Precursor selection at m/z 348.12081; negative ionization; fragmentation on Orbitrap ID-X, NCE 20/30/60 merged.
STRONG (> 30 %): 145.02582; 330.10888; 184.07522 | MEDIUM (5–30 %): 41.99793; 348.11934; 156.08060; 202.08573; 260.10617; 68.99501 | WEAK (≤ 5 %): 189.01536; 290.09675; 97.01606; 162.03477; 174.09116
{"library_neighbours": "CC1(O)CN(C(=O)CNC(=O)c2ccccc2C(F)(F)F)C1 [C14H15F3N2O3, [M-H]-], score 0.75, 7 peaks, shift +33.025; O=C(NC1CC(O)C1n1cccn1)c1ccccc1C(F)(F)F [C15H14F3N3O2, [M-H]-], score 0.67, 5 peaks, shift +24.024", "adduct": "[M-H]-", "formula": "C19H18F3NO2", "precursor_ion": "C19H17F3NO2-", "rdbe": "10", "smiles": "O=C(NCC1(O)CCc2ccccc2C1)c1ccccc1C(F)(F)F"}
